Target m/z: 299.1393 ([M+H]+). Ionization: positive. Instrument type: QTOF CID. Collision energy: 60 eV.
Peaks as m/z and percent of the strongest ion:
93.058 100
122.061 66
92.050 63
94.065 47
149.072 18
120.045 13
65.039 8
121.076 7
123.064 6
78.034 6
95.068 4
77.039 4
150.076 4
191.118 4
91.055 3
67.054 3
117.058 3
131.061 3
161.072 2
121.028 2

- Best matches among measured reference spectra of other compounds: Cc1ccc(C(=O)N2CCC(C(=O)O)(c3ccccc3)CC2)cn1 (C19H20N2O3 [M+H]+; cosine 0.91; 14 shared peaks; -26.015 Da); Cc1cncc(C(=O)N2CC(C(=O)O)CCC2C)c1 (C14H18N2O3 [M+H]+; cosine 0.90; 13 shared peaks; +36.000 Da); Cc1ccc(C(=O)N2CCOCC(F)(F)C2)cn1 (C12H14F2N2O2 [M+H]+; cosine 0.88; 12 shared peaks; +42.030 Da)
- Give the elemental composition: C17H18N2O3
- Fragment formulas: 149.072 C8H9N2O+, 122.061 C7H8NO+, 121.076 C7H9N2+, 120.045 C7H6NO+, 94.065 C6H8N+, 93.058 C6H7N+, 92.050 C6H6N+, 65.039 C5H5+
- Any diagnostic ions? 77.039 = phenyl
- Proposed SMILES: Cc1ccc(C(=O)N(C)CC2COc3ccccc3O2)cn1
